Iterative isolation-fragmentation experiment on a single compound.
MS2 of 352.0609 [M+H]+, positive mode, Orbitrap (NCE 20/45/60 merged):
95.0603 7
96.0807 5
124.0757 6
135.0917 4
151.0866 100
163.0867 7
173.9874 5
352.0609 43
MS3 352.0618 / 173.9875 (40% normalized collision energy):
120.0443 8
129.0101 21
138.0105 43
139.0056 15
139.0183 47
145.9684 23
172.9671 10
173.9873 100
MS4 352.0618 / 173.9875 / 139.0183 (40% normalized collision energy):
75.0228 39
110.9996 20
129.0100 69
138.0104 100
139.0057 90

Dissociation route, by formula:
C16H16Cl2N3O2+, minus C9H10N2O2 gives C7H6Cl2N+, minus Cl gives C7H6ClN+
Question: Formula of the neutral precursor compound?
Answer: C16H15Cl2N3O2
Question: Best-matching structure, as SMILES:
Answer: O=C(Cn1cnc2c(c1=O)CCCC2)Nc1ccc(Cl)c(Cl)c1
